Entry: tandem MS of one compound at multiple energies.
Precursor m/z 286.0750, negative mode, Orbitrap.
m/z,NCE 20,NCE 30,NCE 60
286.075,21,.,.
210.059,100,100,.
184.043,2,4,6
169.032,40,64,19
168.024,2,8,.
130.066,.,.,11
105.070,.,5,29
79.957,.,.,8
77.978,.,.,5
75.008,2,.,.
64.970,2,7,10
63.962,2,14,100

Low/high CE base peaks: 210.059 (C10H12NO2S-) / 63.962 (O2S-).
Which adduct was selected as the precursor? [M-H]-. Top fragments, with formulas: 210.059 C10H12NO2S-; 169.032 C8H9O2S-; 105.070 C8H9-; 63.962 O2S-. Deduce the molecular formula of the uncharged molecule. C12H17NO5S. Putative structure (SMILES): COCC(NS(=O)(=O)c1ccc(C)cc1C)C(=O)O.
